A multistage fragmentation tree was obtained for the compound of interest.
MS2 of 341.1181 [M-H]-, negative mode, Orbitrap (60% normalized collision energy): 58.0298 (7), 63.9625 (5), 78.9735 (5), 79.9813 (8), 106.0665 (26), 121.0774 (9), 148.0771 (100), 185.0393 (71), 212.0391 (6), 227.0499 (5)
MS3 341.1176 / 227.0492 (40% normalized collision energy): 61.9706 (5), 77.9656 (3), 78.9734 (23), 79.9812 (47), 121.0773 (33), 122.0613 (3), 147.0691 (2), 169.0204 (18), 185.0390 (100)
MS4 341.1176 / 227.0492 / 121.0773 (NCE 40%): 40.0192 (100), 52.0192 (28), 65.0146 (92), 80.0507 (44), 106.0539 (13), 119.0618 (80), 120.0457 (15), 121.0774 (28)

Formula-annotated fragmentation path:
C15H21N2O5S-, minus C6H10O2 gives C9H11N2O3S-
Best-fit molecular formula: C15H22N2O5S. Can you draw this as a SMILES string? CC(=O)Nc1cc(S(=O)(=O)NC(CC(C)C)C(=O)O)ccc1C.
